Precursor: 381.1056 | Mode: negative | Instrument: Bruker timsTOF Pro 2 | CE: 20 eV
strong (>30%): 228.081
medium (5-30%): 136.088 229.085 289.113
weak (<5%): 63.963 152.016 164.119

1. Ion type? [M-H]-
2. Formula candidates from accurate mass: C16H22N4O3S2 (-1.2 ppm), C13H23FN4O4S2 (-4.2 ppm), C19H16ClFN6 (+5.2 ppm), C15H27ClN2O3S2 (-6.0 ppm); 151 CHNOPSFCl formulas within 10 ppm
3. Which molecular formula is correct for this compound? C16H22N4O3S2
4. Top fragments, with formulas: 289.113 C14H17N4OS-; 228.081 C9H14N3O2S-; 136.088 C7H10N3-
5. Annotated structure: CCn1cc(C2CS(=O)(=O)CCN2C(=O)NCCc2ccsc2)cn1
